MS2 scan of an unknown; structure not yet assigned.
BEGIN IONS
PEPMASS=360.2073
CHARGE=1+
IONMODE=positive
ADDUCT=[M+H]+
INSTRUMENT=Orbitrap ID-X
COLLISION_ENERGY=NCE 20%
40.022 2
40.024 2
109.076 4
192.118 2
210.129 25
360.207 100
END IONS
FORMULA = C20H26FN3O2
SMILES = Cc1n[nH]c(C)c1CCC(=O)N1CCC(CO)(Cc2ccc(F)cc2)C1
